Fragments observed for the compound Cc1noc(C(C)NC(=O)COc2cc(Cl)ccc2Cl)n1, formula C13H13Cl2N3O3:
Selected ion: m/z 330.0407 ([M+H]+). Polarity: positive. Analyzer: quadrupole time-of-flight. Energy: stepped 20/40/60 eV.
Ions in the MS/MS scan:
75.0229	10	C6H3+
85.0398	8	C3H5N2O+
108.9846	28	C6H2Cl+
111.0001	82	C6H4Cl+
111.0559	47	C5H7N2O+
140.0823	25	C6H10N3O+
144.9611	61	C6H3Cl2+
146.9767	33	C6H5Cl2+
172.9674	11
174.9711	95	C7H5Cl2O+
218.0134	18	C9H10Cl2NO+
246.0087	100	C10H10Cl2NO2+
330.0410	43	C13H14Cl2N3O3+
CCS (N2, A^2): 173.7
